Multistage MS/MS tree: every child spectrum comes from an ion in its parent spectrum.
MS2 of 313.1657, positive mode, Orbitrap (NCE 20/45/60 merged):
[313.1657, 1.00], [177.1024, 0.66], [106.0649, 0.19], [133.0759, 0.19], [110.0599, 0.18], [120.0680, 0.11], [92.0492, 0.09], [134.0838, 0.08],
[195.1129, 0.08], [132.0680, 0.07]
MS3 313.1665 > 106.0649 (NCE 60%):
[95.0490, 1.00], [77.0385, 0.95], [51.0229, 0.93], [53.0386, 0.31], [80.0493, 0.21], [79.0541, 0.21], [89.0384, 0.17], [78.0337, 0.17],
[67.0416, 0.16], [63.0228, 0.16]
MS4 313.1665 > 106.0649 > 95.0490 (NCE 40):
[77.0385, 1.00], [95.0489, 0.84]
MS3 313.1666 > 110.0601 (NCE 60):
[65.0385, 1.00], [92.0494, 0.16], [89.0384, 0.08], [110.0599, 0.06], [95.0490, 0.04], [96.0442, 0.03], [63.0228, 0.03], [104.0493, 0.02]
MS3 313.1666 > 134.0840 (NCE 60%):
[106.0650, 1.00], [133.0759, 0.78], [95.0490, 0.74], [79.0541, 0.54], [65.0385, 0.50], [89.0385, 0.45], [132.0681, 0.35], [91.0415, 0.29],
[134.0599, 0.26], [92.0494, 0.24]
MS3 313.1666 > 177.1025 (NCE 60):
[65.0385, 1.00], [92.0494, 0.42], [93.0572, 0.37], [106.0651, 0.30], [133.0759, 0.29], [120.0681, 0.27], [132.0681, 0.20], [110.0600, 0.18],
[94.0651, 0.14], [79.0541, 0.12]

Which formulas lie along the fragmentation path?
C17H21N4O2+ -(C9H11N2O2)-> C8H10N2+
C17H21N4O2+ -(C7H8N2O)-> C10H13N2O+
Question: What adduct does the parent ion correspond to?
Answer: [M+H]+
Question: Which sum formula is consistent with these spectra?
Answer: C17H20N4O2
Question: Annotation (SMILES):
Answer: c1ccc(C(=O)NCc2cccc(N3CCOCC3)n2)nc1C
